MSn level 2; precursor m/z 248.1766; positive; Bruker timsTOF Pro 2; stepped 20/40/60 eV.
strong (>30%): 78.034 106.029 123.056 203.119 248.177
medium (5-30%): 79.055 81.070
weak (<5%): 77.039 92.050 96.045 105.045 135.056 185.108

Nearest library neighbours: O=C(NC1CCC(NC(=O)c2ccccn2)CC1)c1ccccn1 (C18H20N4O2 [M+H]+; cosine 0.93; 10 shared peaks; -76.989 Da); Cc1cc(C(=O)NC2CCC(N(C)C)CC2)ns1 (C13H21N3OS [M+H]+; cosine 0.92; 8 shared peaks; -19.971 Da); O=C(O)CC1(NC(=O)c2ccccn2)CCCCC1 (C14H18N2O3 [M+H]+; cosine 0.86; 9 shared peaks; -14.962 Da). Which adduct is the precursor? [M+H]+. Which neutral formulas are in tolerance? C11H22FN3O2 (-1.1 ppm), C12H26NO2P (-3.2 ppm), C14H21N3O (+3.5 ppm), C7H18FN9 (+9.7 ppm); 5 CHNOPSFCl formulas within 10 ppm. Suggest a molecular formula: C14H21N3O. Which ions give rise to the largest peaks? 203.119 C12H15N2O+, 185.108 C12H13N2+, 123.056 C6H7N2O+, 106.029 C6H4NO+, 81.070 C6H9+, 79.055 C6H7+, 78.034 C5H4N+, 77.039 C6H5+. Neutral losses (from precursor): C2H7N (dimethylamine or ethylamine) to 203.119. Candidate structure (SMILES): CN(C)C1(CNC(=O)c2ccccn2)CCCC1.
